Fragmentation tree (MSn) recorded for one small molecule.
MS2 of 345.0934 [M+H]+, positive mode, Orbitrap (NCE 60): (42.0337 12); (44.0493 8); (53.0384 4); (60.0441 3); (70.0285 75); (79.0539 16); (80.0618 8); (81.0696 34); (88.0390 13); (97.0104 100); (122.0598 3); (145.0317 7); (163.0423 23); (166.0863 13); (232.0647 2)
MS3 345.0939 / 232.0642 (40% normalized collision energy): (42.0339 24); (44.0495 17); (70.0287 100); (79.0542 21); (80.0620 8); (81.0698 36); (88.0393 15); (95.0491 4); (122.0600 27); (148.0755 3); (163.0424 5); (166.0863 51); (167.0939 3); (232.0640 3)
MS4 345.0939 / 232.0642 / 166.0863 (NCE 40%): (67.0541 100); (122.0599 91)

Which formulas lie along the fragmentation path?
C14H21N2O4S2+, minus C5H7NS gives C9H14NO4S+, minus H2O2S gives C9H12NO2+
{"formula": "C14H20N2O4S2", "smiles": "O=C(NCc1cccs1)N1CCOC2(CCS(=O)(=O)CC2)C1"}
